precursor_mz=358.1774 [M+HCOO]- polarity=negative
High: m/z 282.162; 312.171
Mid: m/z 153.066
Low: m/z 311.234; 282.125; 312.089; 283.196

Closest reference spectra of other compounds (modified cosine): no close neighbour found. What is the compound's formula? C18H23N3O2. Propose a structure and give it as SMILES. Cc1n[nH]c(C)c1C(C)C(=O)N1CC(CO)(c2ccccc2)C1. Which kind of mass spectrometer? Bruker timsTOF Pro 2. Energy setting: 20 eV. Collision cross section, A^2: 184.8.
